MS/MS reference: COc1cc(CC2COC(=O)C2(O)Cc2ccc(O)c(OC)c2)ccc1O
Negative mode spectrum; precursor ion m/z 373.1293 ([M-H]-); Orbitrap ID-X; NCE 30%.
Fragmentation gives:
mz_array: [99.0082, 109.0290, 122.0367, 123.0446, 136.0524, 137.0601, 147.0445, 149.0602, 164.0472, 179.0707, 207.0655, 221.0448, 221.0812, 223.0604, 235.0604, 237.0760, 327.1233, 355.1178, 358.1052, 373.1287]
intensity_array: [71, 27, 12, 26, 10, 7, 6, 8, 5, 100, 6, 13, 8, 16, 10, 10, 19, 7, 7, 42]
label: ["C4H3O3-", "C6H5O2-", "C7H6O2-", "C7H7O2-", "C8H8O2-", "C8H9O2-", "C9H7O2-", "C9H9O2-", "C9H8O3-", "C10H11O3-", "C11H11O4-", "C11H9O5-", "C12H13O4-", "C11H11O5-", "C12H11O5-", "C12H13O5-", "C19H19O5-", "C20H19O6-", "C19H18O7-", "C20H21O7-"]
